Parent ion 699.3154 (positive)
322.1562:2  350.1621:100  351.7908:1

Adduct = [2M+H]+
Formula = C19H19N5O2
Smiles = CCN1CC(=Cc2cnnn2C)c2nc3ccccc3c(C(=O)O)c2C1
Instrument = Bruker timsTOF Pro 2
Collision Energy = 20 eV
Ccs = 267.8
